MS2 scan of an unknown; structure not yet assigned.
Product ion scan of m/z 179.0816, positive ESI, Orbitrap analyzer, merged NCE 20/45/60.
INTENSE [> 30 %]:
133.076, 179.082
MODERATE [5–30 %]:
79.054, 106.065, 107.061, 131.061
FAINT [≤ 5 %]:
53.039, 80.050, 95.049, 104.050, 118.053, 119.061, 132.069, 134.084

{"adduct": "[M+H]+", "precursor_ion": "C9H11N2O2+", "formula": "C9H10N2O2", "smiles": "O=C(O)C1CCc2ncncc2C1"}
